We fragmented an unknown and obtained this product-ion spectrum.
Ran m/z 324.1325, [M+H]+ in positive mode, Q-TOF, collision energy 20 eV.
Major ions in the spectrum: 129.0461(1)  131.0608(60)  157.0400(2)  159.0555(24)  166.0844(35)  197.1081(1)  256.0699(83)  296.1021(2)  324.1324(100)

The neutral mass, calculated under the [M+H]+ assumption, is 324.1325 - 1.0073 = 323.1252 Da.
Q: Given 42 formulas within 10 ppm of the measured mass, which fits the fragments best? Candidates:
C16H16F3N3O +2.1 ppm, 100%
C14H13N9O +2.8 ppm, 100%
C14H21N5S2 +4.3 ppm, 100%
C13H17N5O5 +7.0 ppm, 100%
C16H16F3N3O or C14H13N9O? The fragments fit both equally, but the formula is C16H16F3N3O (+2.1 ppm, RDBE 9).
How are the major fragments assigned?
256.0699 C11H9F3N3O+, loss of C5H8
166.0844 C7H11F3N+, loss of C9H6N2O
159.0555 C9H7N2O+, loss of C7H10F3N
131.0608 C8H7N2+, loss of C8H10F3NO
Fragment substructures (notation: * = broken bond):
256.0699 *N(CC(F)(F)F)C(=O)c1cnc2ccccc2n1
166.0844 *N(CC(F)(F)F)C(C)C1CC1
159.0555 *C(=O)c1cnc2ccccc2n1
131.0608 *c1cnc2ccccc2n1
Formula C16H16F3N3O - structure CC(C1CC1)N(CC(F)(F)F)C(=O)c1cnc2ccccc2n1.
